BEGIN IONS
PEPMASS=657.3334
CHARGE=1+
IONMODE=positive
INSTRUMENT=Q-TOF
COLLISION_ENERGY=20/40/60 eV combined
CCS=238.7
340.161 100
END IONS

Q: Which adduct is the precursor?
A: [2M+Na]+
Q: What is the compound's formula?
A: C15H22F3N3O
Q: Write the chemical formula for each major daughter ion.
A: 340.161 C15H22F3N3NaO+
